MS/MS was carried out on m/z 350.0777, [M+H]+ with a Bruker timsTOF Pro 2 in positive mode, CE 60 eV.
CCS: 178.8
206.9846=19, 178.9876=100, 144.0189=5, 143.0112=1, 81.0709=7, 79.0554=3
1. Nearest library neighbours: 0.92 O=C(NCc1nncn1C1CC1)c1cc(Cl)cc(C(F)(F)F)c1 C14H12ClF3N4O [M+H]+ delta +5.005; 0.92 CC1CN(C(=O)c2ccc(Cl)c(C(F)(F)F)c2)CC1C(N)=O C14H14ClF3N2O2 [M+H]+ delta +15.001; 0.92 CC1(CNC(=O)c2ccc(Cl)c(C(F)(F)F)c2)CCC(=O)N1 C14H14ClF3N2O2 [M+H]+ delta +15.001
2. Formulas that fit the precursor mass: C13H14F3N3O3S (-1.1 ppm), C15H15ClF3NO3 (+3.3 ppm), C8H18ClF2N7S2 (-5.0 ppm), C10H18ClF2N3O4S (+8.5 ppm); 106 CHNOPSFCl formulas within 10 ppm
3. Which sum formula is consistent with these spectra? C15H15ClF3NO3
4. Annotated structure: O=C(NC1CCC(C(=O)O)CC1)c1cc(Cl)cc(C(F)(F)F)c1
